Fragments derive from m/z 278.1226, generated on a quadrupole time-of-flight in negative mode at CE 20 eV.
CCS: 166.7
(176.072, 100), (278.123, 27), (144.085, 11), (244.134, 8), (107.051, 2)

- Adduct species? [M-H]-
- Monoisotopic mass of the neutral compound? 279.1293
- Formulas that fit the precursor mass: C15H21NO2S (+2.1 ppm), C12H20ClF2N3 (-5.4 ppm), C12H19F2NO4 (+6.0 ppm), C7H17F4N5O2 (-7.0 ppm), C8H18FN7OS (+7.6 ppm); 12 CHNOPSFCl formulas within 10 ppm
- Assigned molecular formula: C15H21NO2S
- Assign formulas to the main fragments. 244.134 C15H18NO2-, 176.072 C10H10NO2-, 144.085 C7H14NS-
- Any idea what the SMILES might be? Cc1ccc(O)c(C(=O)N2CCSC(C)(C)CC2)c1
